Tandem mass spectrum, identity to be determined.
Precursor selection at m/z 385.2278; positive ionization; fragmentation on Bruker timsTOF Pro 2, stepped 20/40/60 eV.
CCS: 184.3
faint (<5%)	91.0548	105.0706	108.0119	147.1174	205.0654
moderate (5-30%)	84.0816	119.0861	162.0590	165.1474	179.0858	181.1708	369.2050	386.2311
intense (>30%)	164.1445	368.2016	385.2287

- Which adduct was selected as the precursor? [M+H]+
- Neutral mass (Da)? 384.2195
- Elemental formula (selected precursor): C18H33N4O3S+
- Product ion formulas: 368.2016 C18H30N3O3S+, 181.1708 C11H21N2+, 164.1445 C11H18N+, 162.0590 C6H12NO2S+, 147.1174 C11H15+, 119.0861 C9H11+, 84.0816 C5H10N+
- Ion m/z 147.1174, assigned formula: C11H15+
- Which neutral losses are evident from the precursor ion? H3N (ammonia) to 368.2016
- Identify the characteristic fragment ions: 84.0816 = tetrahydropyridinium (piperidine type)
- Formula: C18H32N4O3S
- Index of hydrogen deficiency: 5
- What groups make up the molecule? primary amine, sulfonamide, urea, piperidine
- Structural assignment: CS(=O)(=O)N1CCCC(NC(=O)NCC2(N)C3CC4CC(C3)CC2C4)C1
